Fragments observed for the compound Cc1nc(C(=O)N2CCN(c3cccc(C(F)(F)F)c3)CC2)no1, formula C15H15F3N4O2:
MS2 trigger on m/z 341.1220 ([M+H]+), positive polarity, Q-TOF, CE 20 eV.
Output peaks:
112.051:4 138.067:12 200.069:7 214.084:3 227.079:16 228.086:10 229.095:22 255.074:4 257.090:63 271.118:2 279.106:3 280.106:7 282.086:25 297.085:2 299.112:100 341.123:17
